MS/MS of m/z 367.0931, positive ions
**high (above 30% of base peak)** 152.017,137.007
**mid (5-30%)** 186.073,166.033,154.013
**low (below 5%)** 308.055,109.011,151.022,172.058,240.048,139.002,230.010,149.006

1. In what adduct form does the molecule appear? [M+H]+
2. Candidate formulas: C19H14N2O6 (+1.7 ppm), C17H16F2N2O3S (+2.3 ppm), C17H19FN2O2S2 (-3.8 ppm), C16H15F5O4 (-8.8 ppm); 150 CHNOPSFCl formulas within 10 ppm
3. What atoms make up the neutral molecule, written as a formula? C17H16F2N2O3S
4. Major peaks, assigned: 308.055 C15H12F2NO2S+
5. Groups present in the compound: amide, thioether, benzene ring
6. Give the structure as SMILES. Cc1ccc(NC(=O)c2ccccc2SCC(N)=O)cc1OC(F)F
7. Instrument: Bruker timsTOF Pro 2
8. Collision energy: 40 eV
9. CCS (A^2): 185.7
